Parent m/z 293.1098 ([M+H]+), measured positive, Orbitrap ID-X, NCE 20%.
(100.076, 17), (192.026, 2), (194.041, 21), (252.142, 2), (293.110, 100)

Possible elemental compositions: C7H16ClF3N6O (-0.3 ppm), C15H14F2N2O2 (+0.6 ppm), C10H12N8O3 (-2.4 ppm), C18H16N2S (-3.1 ppm), C18H13FN2O (+4.6 ppm); 19 CHNOPSFCl formulas within 5 ppm
Which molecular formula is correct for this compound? C15H14F2N2O2
Determine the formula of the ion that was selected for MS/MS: C15H15F2N2O2+
Proposed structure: c12ncc(C(=O)N3CCCC(O)C3)cc1c(F)ccc2F
